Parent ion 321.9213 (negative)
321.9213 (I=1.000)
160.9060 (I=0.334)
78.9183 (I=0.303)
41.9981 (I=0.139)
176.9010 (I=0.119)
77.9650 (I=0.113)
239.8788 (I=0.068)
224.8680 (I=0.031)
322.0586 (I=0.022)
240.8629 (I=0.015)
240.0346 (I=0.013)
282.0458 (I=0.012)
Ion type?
[M-H]-
Neutral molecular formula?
C9H10BrNO3S2
Structure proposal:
CC1(C(=O)NS(=O)(=O)c2cc(Br)cs2)CC1
MS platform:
Orbitrap ID-X
CE:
stepped or merged NCE 20/45/60
